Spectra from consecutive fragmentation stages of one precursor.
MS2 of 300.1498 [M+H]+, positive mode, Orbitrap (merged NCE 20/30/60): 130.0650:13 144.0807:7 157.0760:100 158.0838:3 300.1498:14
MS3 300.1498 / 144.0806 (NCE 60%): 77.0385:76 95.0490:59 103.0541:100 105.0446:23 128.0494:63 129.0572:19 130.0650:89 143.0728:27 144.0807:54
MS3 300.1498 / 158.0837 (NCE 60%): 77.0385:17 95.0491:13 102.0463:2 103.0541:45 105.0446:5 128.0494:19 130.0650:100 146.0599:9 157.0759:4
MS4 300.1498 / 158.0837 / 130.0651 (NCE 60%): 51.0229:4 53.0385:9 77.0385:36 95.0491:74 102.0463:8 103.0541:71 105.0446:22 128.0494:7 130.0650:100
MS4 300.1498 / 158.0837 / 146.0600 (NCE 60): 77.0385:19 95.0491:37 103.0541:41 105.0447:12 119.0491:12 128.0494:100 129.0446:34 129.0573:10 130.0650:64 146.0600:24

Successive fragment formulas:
C20H18N3+, minus C10H8N2 gives C10H10N+
C20H18N3+, minus C10H8N gives C10H10N2+, minus CH2N gives C9H8N+
formula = C20H17N3
smiles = c1ccc2nc(CNCc3ccc4ccccc4n3)ccc2c1
name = bis(quinolylmethyl)amine
